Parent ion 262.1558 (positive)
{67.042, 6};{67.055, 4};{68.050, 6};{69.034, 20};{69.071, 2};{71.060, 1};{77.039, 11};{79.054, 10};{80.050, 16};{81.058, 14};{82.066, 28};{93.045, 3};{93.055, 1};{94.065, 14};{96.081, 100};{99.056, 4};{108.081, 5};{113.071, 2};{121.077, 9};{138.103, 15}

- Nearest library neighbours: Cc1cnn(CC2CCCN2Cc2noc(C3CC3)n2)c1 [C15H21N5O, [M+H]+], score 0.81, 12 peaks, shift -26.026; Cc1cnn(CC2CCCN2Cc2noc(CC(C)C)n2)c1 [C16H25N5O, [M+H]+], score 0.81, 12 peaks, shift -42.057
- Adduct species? [M+H]+
- Elemental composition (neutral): C14H19N3O2
- Compound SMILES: CCc1nnc(C23CCC2CCN3C(=O)C2CC2)o1
- State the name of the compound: rac-(1R,5R)-2-cyclopropanecarbonyl-1-(5-ethyl-1,3,4-oxadiazol-2-yl)-2-azabicyclo[3.2.0]heptane
- Which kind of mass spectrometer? Bruker timsTOF Pro 2
- Collision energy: 60 eV
- CCS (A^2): 160.2
